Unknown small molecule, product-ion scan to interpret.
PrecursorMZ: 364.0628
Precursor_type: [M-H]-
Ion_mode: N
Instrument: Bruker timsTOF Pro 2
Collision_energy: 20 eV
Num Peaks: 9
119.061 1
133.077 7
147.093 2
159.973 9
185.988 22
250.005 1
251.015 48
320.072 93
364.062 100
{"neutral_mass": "365.0698", "precursor_ion": "C17H16Cl2N3O2-", "fragments": "320.072 C16H16Cl2N3-, 185.988 C8H6Cl2N-, 159.973 C6H4Cl2N-", "neutral_losses": "CO2 (carbon dioxide) to 320.072", "formula": "C17H17Cl2N3O2", "rdbe": "10", "groups": "carboxylic acid, tertiary amine, aniline nitrogen, benzene ring, pyridine, piperazine, aryl chloride", "smiles": "O=C(O)c1cccnc1CN1CCN(c2ccc(Cl)c(Cl)c2)CC1"}
